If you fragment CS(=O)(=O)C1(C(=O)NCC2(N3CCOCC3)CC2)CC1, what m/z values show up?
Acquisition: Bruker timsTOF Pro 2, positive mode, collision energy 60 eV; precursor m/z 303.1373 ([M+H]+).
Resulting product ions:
82.066 Th, 101
84.082 Th, 172
86.061 Th, 87
94.066 Th, 83
97.077 Th, 211
100.076 Th, 269
112.076 Th, 999
140.108 Th, 76
